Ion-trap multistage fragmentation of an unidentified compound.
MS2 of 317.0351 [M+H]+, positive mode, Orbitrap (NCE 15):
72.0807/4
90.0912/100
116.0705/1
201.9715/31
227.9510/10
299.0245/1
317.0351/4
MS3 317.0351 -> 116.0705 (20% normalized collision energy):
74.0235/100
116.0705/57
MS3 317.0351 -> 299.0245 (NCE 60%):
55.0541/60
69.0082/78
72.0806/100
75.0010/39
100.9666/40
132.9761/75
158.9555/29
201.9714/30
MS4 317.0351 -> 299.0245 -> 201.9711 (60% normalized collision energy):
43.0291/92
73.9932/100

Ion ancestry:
C8H12F3N4O2S2+ -(C3H2F3N3S2)-> C5H10NO2+
C8H12F3N4O2S2+ -(H2O)-> C8H10F3N4OS2+ -(C5H7NO)-> C3H3F3N3S2+
1. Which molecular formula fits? C8H11F3N4O2S2
2. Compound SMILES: CC(CO)CNC(=O)Nc1nnc(SC(F)(F)F)s1
